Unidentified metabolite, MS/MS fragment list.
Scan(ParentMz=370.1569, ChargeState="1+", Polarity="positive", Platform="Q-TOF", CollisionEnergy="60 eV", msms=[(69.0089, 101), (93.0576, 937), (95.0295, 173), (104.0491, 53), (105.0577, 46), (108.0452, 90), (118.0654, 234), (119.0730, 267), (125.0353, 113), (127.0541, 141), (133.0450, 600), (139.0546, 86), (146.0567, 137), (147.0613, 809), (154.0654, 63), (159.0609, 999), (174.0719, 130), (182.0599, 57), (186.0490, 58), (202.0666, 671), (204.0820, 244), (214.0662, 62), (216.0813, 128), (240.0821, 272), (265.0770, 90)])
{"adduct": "[M+H]+", "formula": "C20H20FN3O3", "smiles": "c1c(F)cccc1Oc1ccc(NC(=O)CCc2nc(C(C)C)no2)cc1"}
